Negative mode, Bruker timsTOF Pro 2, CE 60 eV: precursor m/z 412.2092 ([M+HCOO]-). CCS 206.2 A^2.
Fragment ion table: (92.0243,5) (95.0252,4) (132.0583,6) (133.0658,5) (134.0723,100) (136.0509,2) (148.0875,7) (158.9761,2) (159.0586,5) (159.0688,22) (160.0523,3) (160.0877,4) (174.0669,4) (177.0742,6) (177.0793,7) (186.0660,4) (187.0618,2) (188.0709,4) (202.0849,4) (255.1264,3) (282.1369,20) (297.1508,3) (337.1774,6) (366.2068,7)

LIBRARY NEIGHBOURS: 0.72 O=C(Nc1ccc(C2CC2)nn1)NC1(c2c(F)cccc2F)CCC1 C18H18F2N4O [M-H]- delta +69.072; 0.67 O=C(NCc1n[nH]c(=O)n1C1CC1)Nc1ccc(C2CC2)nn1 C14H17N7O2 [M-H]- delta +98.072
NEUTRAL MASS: 367.2121
FORMULA: C19H25N7O
FRAGMENTS: 366.2068 C19H24N7O-; 337.1774 C18H21N6O-; 177.0793 C8H9N4O-; 159.0688 C8H7N4-; 148.0875 C8H10N3-; 134.0723 C7H8N3-; 132.0583 C7H6N3-; 92.0243 C4H2N3-
GROUPS: amide; piperidine; pyrimidine
SMILES: Nc1nc(C2CC2)ncc1C(=O)N1CCC(c2nnc3n2CCCC3)CC1
